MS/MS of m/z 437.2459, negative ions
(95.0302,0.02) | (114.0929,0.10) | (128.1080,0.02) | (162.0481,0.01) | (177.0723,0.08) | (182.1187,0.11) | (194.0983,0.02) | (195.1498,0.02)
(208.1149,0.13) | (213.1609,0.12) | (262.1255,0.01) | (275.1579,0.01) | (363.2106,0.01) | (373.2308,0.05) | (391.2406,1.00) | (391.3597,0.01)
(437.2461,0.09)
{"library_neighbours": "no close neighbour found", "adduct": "[M+HCOO]-", "neutral_mass": "392.2475", "formula": "C22H33FN2O3", "smiles": "CC(C)CCC(=O)NCC1(O)CCN(C(=O)CC(C)(C)c2ccc(F)cc2)C1", "instrument": "Bruker timsTOF Pro 2", "collision_energy": "20/40/60 eV combined", "ccs": "204.6"}
